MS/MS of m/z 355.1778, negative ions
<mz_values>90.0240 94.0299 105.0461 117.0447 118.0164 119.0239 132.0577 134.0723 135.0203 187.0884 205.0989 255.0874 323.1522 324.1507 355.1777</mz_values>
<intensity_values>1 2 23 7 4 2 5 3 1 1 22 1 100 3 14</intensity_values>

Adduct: [M-H]-
Formula: C19H24N4O3
Precursor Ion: C19H23N4O3-
Groups: amide; methoxy; pyridine; pyrrolidine; imidazole
Smiles: C1CCCC1Oc1ccc(C(=O)N2CC(OC)CC2c2ncc[nH]2)cn1
Name: 2-(cyclopentyloxy)-5-[(4R)-2-(1H-imidazol-2-yl)-4-methoxypyrrolidine-1-carbonyl]pyridine
Instrument: Bruker timsTOF Pro 2
Collision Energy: 20/40/60 eV combined
Ccs: 196.0
